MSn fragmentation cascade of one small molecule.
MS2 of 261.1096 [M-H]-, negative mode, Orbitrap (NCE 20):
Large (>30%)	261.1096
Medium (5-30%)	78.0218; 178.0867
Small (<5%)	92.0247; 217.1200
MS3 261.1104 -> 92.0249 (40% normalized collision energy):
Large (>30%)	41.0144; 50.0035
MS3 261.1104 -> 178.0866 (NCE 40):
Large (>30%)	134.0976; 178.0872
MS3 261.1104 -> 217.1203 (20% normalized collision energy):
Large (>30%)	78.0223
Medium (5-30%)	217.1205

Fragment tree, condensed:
C11H13N6O2- -(CO2)-> C10H13N6-
Which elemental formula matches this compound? C11H14N6O2. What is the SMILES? O=C(O)CC1CCCN(c2ccc3nnnn3n2)C1.
